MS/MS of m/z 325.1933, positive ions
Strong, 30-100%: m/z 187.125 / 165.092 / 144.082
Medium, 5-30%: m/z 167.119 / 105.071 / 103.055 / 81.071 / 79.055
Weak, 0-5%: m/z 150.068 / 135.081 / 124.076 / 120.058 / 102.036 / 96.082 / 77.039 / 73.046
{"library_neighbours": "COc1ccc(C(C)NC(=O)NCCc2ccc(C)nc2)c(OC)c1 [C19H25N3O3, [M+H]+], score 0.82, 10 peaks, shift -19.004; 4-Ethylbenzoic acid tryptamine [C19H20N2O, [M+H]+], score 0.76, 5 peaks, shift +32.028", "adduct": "[M+H]+", "candidate_formulas": "C15H30FO4P (-1.7 ppm), C17H25FN2O3 (+3.4 ppm), C17H28N2O2S (-3.5 ppm), C10H28N8S2 (-5.6 ppm), C20H24N2O2 (+6.9 ppm); 29 CHNOPSFCl formulas within 10 ppm", "formula": "C17H25FN2O3", "precursor_ion": "C17H26FN2O3+", "name": "N-[(1R)-1-(2,4-dimethoxyphenyl)ethyl]-3-fluoro-3-methylpiperidine-1-carboxamide", "smiles": "COc1ccc(C(C)NC(=O)N2CCCC(C)(F)C2)c(OC)c1", "instrument": "Bruker timsTOF Pro 2", "collision_energy": "20/40/60 eV combined", "ccs": "177.7"}
